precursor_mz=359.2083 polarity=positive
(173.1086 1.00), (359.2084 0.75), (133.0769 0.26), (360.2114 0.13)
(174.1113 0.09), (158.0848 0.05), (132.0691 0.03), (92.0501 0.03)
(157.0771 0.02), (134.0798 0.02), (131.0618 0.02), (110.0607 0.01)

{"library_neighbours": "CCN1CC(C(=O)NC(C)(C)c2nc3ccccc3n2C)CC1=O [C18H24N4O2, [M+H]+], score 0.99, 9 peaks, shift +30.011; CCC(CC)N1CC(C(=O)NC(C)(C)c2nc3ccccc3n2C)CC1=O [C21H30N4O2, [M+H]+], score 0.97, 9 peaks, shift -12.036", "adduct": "[M+H]+", "neutral_mass": "358.2005", "formula": "C19H26N4O3", "fragments": "173.1086 C11H13N2+; 158.0848 C10H10N2+; 133.0769 C8H9N2+; 132.0691 C8H8N2+; 92.0501 C6H6N+", "smiles": "C(=O)(NC(C)(C)c1nc2ccccc2n1C)C1CC(=O)N(CCOC)C1", "instrument": "Bruker timsTOF Pro 2", "collision_energy": "20/40/60 eV combined", "ccs": "180.6"}
